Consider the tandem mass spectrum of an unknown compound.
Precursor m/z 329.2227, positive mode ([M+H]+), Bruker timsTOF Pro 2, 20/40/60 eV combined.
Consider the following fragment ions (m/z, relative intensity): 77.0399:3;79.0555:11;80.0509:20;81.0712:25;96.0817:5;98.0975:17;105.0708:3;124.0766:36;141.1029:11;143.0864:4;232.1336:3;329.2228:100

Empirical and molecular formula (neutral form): C20H28N2O2
What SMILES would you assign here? Cc1ccc(C2(CNC(=O)N3CC4CCC3C4)CCOCC2)cc1
